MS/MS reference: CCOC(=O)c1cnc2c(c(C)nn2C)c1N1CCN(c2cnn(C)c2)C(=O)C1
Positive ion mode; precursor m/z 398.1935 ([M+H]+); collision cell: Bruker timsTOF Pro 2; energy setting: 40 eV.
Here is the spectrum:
<moz>95.061 110.072 124.087 163.098 175.098 187.098 189.114 199.098 203.093 215.093 298.142 324.157 326.173 352.153 370.163 398.194</moz>
<relInt>62 104 131 63 258 72 176 133 265 253 59 241 1000 621 128 233</relInt>
CCS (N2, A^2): 198.5
